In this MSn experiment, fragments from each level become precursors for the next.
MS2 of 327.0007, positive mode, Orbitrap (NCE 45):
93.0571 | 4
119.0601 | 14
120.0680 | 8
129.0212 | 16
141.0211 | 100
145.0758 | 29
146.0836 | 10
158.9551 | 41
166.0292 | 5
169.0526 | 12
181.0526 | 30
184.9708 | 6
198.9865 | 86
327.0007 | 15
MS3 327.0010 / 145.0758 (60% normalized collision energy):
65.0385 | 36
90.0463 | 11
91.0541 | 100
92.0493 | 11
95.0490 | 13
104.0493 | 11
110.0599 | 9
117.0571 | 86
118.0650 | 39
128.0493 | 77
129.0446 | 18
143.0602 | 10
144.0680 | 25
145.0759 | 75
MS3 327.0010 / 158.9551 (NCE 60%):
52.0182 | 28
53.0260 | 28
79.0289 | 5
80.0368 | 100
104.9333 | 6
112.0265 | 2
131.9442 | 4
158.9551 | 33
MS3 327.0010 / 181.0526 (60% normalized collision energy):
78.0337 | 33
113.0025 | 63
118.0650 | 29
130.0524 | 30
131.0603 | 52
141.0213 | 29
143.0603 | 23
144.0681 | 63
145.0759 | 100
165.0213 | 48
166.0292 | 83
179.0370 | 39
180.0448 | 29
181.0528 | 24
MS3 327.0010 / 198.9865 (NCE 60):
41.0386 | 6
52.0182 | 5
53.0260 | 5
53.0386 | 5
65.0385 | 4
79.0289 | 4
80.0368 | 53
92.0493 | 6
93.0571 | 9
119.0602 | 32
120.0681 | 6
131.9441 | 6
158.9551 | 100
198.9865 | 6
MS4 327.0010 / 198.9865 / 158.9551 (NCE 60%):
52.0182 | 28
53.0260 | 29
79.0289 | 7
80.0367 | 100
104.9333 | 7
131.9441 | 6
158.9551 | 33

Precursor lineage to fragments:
C12H13BrClN4+, minus C3H4BrClN2 gives C9H9N2+
C12H13BrClN4+, minus C8H9ClN2 gives C4H4BrN2+
C12H13BrClN4+, minus C3H3BrN2 gives C9H10ClN2+
C12H13BrClN4+, minus C5H5ClN2 gives C7H8BrN2+, minus C3H4 gives C4H4BrN2+
adduct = [M+H]+
formula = C12H12BrClN4
smiles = Clc1cnccc1N1CC(Cn2cc(Br)cn2)C1
